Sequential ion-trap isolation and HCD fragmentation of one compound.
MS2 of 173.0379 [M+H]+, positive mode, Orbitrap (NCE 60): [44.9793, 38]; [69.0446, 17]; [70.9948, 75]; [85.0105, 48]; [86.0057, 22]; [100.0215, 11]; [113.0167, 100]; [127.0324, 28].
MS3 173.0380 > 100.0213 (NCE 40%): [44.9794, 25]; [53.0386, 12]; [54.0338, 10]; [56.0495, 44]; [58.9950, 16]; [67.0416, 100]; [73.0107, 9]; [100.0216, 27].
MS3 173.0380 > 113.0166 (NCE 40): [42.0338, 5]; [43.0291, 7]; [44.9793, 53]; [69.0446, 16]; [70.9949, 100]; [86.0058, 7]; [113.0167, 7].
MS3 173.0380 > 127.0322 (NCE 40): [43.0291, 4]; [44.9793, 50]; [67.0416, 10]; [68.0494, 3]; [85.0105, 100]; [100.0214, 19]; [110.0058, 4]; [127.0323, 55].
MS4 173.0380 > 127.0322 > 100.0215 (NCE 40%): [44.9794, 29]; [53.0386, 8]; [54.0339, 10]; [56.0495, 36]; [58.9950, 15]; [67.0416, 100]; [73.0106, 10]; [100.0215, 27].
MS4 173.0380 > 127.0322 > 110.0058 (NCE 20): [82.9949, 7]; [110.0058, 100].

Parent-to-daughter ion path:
C6H9N2O2S+ -(C2H3NO2)-> C4H6NS+
C6H9N2O2S+ -(C2H4O2)-> C4H5N2S+
C6H9N2O2S+ -(CH2O2)-> C5H7N2S+ -(CHN)-> C4H6NS+
C6H9N2O2S+ -(CH2O2)-> C5H7N2S+ -(H3N)-> C5H4NS+
formula: C6H8N2O2S
smiles: Nc1nc(CCC(=O)O)cs1
